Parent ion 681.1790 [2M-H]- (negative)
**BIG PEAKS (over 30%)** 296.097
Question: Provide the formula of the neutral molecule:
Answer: C15H19NO6S
Question: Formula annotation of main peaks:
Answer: 296.097 C14H18NO4S-
Question: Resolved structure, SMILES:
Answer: O=C(O)CC1CCCCN1S(=O)(=O)c1cccc2c1OCCO2
Question: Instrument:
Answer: Bruker timsTOF Pro 2
Question: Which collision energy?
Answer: 60 eV
Question: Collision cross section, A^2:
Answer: 241.3
